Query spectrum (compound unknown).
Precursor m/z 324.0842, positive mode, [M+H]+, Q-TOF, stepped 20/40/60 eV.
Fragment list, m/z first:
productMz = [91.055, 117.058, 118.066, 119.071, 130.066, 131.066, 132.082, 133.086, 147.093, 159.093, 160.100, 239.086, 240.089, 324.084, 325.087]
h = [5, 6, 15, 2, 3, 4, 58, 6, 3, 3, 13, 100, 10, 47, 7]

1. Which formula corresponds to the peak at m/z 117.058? C8H7N+
2. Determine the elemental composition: C14H17N3O2S2
3. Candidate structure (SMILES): CS(=O)(=O)N1CCN(Cc2nccs2)Cc2ccccc21
